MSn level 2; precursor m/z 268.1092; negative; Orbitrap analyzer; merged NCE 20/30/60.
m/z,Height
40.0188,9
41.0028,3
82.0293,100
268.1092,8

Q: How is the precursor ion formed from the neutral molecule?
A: [M-H]-
Q: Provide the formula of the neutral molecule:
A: C15H15N3O2
Q: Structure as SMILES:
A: Cc1ccc2[nH]c(C(=O)NCc3cc(C)on3)cc2c1
